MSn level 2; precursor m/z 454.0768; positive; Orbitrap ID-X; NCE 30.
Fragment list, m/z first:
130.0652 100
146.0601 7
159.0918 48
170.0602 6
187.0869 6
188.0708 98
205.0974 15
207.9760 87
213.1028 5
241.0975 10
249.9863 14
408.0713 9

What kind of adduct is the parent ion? [M+H]+
From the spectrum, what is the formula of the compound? C22H20BrN3O3
Which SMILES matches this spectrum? C(Cn1ccc2ccc(Br)cc21)C(=O)NC(Cc1c[nH]c2ccccc12)C(=O)O
